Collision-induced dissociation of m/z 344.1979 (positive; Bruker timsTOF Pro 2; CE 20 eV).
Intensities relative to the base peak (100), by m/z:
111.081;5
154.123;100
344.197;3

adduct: [M+H]+
candidate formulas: C12H31ClN5O2P (+0.7 ppm), C19H25N3O3 (+3.0 ppm), C19H25F4N (-4.9 ppm), C14H31F2N3S2 (-6.2 ppm); 39 CHNOPSFCl formulas within 10 ppm
formula: C19H25N3O3
fragments: 154.123 C9H16NO+; 111.081 C7H11O+
groups: methoxy, tertiary amine, benzene ring, pyrrolidine
smiles: COc1cc(-c2noc(CN3CCC4(CCCOC4)C3)n2)ccc1C
